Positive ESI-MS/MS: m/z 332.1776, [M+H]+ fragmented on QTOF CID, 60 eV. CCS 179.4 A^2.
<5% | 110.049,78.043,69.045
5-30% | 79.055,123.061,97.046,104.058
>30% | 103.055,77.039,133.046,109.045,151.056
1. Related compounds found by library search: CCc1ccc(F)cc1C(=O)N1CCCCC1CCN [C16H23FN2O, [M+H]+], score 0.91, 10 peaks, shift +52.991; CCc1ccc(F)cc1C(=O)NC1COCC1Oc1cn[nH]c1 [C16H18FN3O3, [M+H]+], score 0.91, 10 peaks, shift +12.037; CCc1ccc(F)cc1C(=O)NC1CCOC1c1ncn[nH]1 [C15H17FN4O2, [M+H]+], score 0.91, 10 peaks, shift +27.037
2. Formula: C18H22FN3O2
3. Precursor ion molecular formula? C18H23FN3O2+
4. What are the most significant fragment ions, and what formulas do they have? 151.056 C9H8FO+, 133.046 C9H6F+, 109.045 C7H6F+
5. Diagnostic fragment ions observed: 109.045 = fluorobenzyl
6. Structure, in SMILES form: CCc1ccc(F)cc1C(=O)NC1CC(Cn2cccn2)CC1O
7. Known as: rac-2-ethyl-5-fluoro-N-[(1R,2R)-2-hydroxy-4-[(1H-pyrazol-1-yl)methyl]cyclopentyl]benzamide
